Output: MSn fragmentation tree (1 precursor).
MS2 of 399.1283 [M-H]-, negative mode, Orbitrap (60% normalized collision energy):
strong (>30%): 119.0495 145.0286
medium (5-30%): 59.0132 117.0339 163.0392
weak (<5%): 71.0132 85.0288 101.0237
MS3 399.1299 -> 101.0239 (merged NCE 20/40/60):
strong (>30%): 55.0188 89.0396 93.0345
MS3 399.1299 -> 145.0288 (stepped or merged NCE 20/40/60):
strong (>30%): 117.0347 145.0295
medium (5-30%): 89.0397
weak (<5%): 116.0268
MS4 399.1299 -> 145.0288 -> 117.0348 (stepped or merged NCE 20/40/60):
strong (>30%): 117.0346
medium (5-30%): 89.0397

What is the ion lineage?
C18H23O10- -(C14H18O7)-> C4H5O3-
C18H23O10- -(C9H18O8)-> C9H5O2- -(CO)-> C8H5O-
Top-ranked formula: C18H24O10. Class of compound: Glycerolipids. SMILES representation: O=C(C=Cc1ccc(O)cc1)OCC(O)COC1OC(CO)C(O)C(O)C1O. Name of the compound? Regaloside A.
